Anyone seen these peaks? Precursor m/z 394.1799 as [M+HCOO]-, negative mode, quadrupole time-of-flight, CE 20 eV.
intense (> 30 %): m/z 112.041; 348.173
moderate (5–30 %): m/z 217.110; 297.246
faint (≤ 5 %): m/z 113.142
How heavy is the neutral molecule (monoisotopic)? 349.1802
Write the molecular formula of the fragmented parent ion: C19H25FN3O5-
Can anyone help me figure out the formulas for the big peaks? 348.173 C18H23FN3O3-
Annotate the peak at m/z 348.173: C18H23FN3O3-
Neutral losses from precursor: CH2O2 (formic acid from the adduct) to 348.173
Empirical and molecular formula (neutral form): C18H24FN3O3
What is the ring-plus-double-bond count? 8
Structural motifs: amide; lactam; tertiary amine; benzene ring; aryl fluoride
Record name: 1-{1-[(4-ethoxy-3-fluorophenyl)methyl]azetidin-3-yl}-N-methyl-5-oxopyrrolidine-3-carboxamide
Candidate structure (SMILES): CCOc1ccc(CN2CC(N3CC(C(=O)NC)CC3=O)C2)cc1F
